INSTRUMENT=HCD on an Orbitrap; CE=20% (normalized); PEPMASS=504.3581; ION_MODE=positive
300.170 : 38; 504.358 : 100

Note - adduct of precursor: [M+H]+
Monoisotopic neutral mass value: 503.3512
Which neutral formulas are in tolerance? C32H45N3O2 (-0.7 ppm), C27H48F3N3S (-2.5 ppm), C25H50FN5S2 (+3.3 ppm); 30 CHNOPSFCl formulas within 5 ppm
Anyone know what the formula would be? C32H45N3O2
Which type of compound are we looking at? Indoles and derivatives / Pyrroloindoles
Annotation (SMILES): CC(C)CC1NC(=O)C2CC34CC5C6(C)CCCC(C)(C)C6CCC5(C)N(c5ccccc53)C4N2C1=O
